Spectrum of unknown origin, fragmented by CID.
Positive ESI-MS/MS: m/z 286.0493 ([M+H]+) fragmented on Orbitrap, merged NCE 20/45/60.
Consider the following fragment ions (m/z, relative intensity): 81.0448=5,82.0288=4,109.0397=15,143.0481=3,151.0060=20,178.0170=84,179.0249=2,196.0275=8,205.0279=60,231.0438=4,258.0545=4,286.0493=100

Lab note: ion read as [M+H]+, so M = 286.0493 - 1.0073 = 285.0420 Da.
formula_candidates=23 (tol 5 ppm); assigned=C13H8ClN5O; error=+1.0 ppm; rdbe=12
Peak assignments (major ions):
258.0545 C12H9ClN5+, loss of carbon monoxide (CO)
205.0279 C9H6ClN4+, loss of C4H3NO
Possible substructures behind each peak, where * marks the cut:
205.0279 *c1nc2c3cc(Cl)ccc3nc(*)n2n1
These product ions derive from Nc1nc2ccc(Cl)cc2c2nc(-c3ccco3)nn12, molecular formula C13H8ClN5O.
Class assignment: Organoheterocyclic compounds > Diazanaphthalenes > Benzodiazines
